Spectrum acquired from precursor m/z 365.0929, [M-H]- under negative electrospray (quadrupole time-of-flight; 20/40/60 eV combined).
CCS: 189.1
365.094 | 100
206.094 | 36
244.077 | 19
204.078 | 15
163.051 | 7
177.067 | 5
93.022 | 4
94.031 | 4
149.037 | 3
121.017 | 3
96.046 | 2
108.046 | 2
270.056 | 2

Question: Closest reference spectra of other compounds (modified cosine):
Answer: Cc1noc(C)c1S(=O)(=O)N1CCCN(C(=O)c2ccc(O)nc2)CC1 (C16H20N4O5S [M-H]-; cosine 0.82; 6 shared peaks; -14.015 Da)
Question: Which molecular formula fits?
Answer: C15H18N4O5S
Question: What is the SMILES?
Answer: Cc1noc(C)c1S(=O)(=O)N1CCN(C(=O)c2ccc(O)nc2)CC1
